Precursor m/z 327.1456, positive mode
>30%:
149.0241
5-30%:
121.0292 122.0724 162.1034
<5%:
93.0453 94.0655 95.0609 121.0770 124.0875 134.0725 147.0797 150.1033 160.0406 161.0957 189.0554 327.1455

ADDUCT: [M+H]+
NEUTRAL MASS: 326.1379
FORMULA: C17H18N4O3
SMILES: O=C(O)c1cccc(C(=O)NCc2nnc(C3CC3)n2C2CC2)c1
NAME: 3-{[(4,5-dicyclopropyl-4H-1,2,4-triazol-3-yl)methyl]carbamoyl}benzoic acid
INSTRUMENT: Bruker timsTOF Pro 2
COLLISION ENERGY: 40 eV
CCS: 183.6
